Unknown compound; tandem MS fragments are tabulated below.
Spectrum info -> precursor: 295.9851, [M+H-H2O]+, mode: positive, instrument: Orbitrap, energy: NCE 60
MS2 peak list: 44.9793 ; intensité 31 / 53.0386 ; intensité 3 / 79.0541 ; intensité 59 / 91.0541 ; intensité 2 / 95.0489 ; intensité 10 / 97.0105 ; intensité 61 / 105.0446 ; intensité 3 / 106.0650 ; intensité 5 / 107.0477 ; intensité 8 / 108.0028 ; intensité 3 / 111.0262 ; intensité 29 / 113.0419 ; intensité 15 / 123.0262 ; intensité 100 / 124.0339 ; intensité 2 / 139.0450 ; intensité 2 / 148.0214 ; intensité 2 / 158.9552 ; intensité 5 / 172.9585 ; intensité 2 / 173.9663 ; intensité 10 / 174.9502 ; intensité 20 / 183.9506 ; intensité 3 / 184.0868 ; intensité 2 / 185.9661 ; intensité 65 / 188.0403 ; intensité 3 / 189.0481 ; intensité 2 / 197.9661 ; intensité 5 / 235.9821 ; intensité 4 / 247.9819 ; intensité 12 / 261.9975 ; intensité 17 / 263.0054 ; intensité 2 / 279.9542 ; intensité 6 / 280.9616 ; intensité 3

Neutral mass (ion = [M+H-H2O]+): 295.9851 + 17.0033 = 312.9884 Da.
Allowing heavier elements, C11H12BrN3OS fits at -0.2 ppm (RDBE 7).
MS2 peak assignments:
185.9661 C5H5BrN3+, loss of C6H6S
173.9663 C4H5BrN3+, loss of C7H6S
123.0262 C7H7S+, loss of C4H4BrN3
113.0419 C6H9S+, loss of C5H2BrN3
111.0262 C6H7S+, loss of C5H4BrN3
107.0477 C5H5N3+, loss of C6H6BrS
97.0105 C5H5S+, loss of C6H6BrN3
Give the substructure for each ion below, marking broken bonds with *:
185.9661 *CNc1ncc(Br)cn1
173.9663 *Nc1ncc(Br)cn1
123.0262 *CC(*)c1sccc1C
113.0419 *C(*)c1sccc1C
Pretty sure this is Cc1ccsc1C(O)CNc1ncc(Br)cn1 - formula checks out as C11H12BrN3OS.
Isomers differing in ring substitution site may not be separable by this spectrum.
